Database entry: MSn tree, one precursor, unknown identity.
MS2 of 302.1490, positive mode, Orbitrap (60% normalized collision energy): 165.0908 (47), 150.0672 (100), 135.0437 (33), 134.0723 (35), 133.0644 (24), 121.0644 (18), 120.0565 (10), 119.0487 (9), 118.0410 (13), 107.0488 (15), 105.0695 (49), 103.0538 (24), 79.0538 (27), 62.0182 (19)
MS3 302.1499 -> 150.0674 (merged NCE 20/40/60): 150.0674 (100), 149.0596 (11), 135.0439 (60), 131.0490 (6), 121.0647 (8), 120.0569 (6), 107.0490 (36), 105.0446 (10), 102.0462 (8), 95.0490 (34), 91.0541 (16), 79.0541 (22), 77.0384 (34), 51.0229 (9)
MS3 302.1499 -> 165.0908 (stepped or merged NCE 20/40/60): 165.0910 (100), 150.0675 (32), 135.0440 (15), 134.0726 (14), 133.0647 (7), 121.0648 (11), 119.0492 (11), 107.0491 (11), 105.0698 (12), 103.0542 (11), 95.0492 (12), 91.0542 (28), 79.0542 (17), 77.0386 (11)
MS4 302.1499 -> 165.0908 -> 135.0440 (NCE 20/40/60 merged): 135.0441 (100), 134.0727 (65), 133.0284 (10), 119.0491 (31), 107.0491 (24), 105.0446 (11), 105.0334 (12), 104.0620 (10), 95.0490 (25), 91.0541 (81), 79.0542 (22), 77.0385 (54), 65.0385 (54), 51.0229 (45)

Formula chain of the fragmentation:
C16H20N3O3+ -(C7H10N3O)-> C9H10O2+
C16H20N3O3+ -(C6H7N3O)-> C10H13O2+ -(C2H6)-> C8H7O2+
Q: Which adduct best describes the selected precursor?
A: [M+H]+
Q: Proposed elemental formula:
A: C16H19N3O3
Q: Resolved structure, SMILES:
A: COc1ccc(CCNC(=O)c2cncc(C)n2)cc1OC
